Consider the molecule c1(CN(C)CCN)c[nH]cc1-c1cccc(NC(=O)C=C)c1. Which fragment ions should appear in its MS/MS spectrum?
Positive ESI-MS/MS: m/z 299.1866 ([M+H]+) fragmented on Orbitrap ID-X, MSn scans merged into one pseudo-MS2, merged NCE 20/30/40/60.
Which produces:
#m/z	Height	Annotation
225.103	100	C14H13N2O+
75.091	59	C3H11N2+
58.065	33	C3H8N+
207.092	32	C14H11N2+
183.092	22	C12H11N2+
192.068	14	C13H8N2+
182.084	13	C12H10N2+
171.092	10	C11H11N2+
197.108	9	C13H13N2+
55.018	8	C3H3O+
154.065	8	C11H8N+
144.081	8	C10H10N+
164.050	6	C12H6N+
190.065	6
180.081	5	C13H10N+
191.061	5	C13H7N2+
206.084	5	C14H10N2+
181.076	4	C12H9N2+
128.062	4
156.081	4	C11H10N+
